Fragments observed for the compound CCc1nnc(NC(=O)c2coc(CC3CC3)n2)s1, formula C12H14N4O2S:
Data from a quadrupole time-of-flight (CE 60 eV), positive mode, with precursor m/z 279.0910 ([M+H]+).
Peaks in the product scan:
69.010 | 33
75.003 | 7
77.039 | 14
80.051 | 6 "C5H6N+"
82.030 | 5 "C4H4NO+"
83.038 | 16
84.986 | 25 "C2HN2S+"
85.971 | 24
87.002 | 20 "C2H3N2S+"
88.023 | 14
93.058 | 30 "C6H7N+"
94.066 | 11 "C6H8N+"
100.981 | 31
108.044 | 6 "C6H6NO+"
113.017 | 43 "C4H5N2S+"
122.061 | 18 "C7H8NO+"
130.044 | 26 "C4H8N3S+"
141.000 | 21
150.055 | 14 "C8H8NO2+"
156.023 | 100 "C5H6N3OS+"
Ion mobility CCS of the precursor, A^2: 166.4
